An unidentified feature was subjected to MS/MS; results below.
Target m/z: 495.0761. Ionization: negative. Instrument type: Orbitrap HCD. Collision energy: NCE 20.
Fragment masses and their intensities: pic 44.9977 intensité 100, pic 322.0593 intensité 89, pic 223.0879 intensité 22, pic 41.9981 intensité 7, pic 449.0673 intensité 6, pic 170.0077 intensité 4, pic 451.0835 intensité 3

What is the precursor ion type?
[M+HCOO]-
Which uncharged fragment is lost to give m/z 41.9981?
C20H15F4N3O3S
Any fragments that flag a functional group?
41.9981 = cyanate
State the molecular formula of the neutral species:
C20H14F4N4O2S
Top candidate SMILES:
Fc1cc(N2C(=S)N(c3ccc(C#N)c(C(F)(F)F)c3)C(=O)C2(C)C)ccc1C(N)=O
Identity:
N-desmethyl enzalutamide
